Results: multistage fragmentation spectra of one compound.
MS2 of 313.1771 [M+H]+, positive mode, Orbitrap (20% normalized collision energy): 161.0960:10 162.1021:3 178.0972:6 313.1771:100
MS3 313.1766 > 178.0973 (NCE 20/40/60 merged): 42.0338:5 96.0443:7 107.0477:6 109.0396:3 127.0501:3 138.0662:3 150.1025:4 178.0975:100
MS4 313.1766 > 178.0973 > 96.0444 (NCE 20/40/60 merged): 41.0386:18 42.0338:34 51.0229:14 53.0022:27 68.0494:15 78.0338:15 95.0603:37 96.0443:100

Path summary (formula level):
C16H21N6O+ -(C7H9N3)-> C9H12N3O+
Question: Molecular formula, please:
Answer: C16H20N6O
Question: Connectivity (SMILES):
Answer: COc1ccnc(N2CCN(c3cc(C4CC4)ncn3)CC2)n1
